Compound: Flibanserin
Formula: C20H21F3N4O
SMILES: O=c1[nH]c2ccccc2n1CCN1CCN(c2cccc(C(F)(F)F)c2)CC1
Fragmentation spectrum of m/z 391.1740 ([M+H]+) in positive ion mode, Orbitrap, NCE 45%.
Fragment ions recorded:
# abundant
161.071
# less abundant
119.060
# low abundance
84.081
